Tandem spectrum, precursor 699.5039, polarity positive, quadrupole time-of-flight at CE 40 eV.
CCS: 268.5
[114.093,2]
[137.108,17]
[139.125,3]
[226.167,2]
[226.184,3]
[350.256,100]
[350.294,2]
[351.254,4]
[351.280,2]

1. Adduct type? [2M+H]+
2. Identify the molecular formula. C18H31N5O2
3. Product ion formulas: 350.256 C18H32N5O2+, 137.108 C8H13N2+
4. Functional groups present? amide, methoxy, secondary amine, tertiary amine, piperazine, pyrrolidine, pyrazole
5. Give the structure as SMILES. COC1CNC(C(=O)N2CCN(Cc3cnn(C(C)(C)C)c3)CC2)C1
